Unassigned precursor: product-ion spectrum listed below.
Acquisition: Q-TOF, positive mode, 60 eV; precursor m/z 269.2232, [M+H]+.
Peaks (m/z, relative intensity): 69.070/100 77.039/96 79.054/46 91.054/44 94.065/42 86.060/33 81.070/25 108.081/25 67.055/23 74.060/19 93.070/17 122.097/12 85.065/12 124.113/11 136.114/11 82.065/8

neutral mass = 268.2151
formula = C15H28N2O2
groups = amide; tertiary amine
smiles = CNC(=O)CCN(C)CC1(C2CCCCO2)CCC1
